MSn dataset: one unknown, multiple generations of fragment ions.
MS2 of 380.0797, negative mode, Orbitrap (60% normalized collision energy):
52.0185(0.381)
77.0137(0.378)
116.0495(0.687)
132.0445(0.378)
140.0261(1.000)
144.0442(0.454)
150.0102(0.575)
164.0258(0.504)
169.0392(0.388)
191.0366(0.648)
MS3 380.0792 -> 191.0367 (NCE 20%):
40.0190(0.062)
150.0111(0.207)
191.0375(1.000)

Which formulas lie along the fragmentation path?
C20H15ClN3O3- -(C10H7NO3)-> C10H8ClN2-
How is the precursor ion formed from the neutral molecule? [M-H]-
Molecular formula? C20H16ClN3O3
Name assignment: 3-acetyl-1-(3-chloro-2-methylphenyl)-5-phenyl-3a,6a-dihydropyrrolo[3,4-c]pyrazole-4,6(1H,5H)-dione
Proposed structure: C1(=O)C2C(C(=O)N1c1ccccc1)C(C(C)=O)=NN2c1cccc(Cl)c1C
